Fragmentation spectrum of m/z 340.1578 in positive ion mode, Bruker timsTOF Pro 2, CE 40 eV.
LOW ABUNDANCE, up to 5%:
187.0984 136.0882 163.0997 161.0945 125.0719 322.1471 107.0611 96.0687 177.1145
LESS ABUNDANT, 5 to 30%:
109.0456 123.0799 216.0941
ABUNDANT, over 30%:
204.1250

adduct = [M+H]+
formula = C18H18FN5O
groups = amide, benzene ring, pyrazole, pyrimidine, aryl fluoride
smiles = Cc1cc(C)nc(-n2nc(C)cc2NC(=O)Cc2cccc(F)c2)n1
